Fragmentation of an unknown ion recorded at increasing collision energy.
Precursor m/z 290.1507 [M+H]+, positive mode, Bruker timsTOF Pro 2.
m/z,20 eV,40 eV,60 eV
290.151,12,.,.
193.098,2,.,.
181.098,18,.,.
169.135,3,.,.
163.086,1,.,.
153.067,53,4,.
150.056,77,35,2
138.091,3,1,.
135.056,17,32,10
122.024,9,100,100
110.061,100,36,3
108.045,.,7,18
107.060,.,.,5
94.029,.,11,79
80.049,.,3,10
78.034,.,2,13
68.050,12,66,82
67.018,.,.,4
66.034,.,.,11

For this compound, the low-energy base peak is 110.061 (C6H8NO+) and the high-energy base peak is 122.024 (C6H4NO2+).
{"fragments": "181.098 C9H13N2O2+; 153.067 C7H9N2O2+; 150.056 C8H8NO2+; 135.056 C7H7N2O+; 122.024 C6H4NO2+; 110.061 C6H8NO+; 108.045 C6H6NO+; 94.029 C5H4NO+", "formula": "C15H19N3O3", "smiles": "CCOc1ncccc1C(=O)N(C)Cc1c(C)noc1C"}
